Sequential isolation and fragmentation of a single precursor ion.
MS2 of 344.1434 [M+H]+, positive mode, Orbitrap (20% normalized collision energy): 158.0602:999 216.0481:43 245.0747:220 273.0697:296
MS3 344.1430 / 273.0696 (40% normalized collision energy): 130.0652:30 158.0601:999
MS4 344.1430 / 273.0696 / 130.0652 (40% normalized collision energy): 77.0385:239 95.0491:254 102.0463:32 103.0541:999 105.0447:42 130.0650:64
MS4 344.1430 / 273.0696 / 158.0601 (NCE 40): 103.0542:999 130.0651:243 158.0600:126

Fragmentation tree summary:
C18H22N3O2S+, minus C4H9N gives C14H13N2O2S+, minus C5H5NO2S gives C9H8N+
C18H22N3O2S+, minus C4H9N gives C14H13N2O2S+, minus C4H5NOS gives C10H8NO+
{"formula": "C18H21N3O2S", "smiles": "[nH]1c(C(=O)N2CSCC2C(=O)NCC2CC2)cc2cccc(C)c12"}
